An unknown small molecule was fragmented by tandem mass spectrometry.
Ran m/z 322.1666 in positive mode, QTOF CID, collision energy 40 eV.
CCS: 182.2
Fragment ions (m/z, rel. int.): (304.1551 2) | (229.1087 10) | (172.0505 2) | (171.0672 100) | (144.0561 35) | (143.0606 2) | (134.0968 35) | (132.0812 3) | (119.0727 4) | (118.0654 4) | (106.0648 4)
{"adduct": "[M+H]+", "formula": "C18H19N5O", "smiles": "CC(CNc1ccccc1)NC(=O)c1cc(-n2cccn2)ccn1"}
